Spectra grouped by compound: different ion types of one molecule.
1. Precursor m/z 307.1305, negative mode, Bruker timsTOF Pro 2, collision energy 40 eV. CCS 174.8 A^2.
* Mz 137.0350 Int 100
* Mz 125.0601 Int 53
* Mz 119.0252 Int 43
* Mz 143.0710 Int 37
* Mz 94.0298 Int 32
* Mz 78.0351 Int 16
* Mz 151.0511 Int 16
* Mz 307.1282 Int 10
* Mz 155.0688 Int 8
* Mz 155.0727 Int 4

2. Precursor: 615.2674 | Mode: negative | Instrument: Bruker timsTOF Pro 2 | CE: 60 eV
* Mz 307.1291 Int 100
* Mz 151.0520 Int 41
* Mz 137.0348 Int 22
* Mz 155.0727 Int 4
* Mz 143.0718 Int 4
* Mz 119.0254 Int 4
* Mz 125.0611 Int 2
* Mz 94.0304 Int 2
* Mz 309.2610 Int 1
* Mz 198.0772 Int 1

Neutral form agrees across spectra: 308.1378 from 307.1305 as [M-H]-, 308.1373 from 615.2674 as [2M-H]-.
formula: C15H20N2O5
fragments: from the [2M-H]- precursor, 307.1291 C15H19N2O5-; 155.0727 C8H11O3-; 151.0520 C7H7N2O2-; 143.0718 C7H11O3-; 137.0348 C6H5N2O2-
smiles: COc1cccnc1C(=O)NCC(C(=O)O)C1CCOCC1
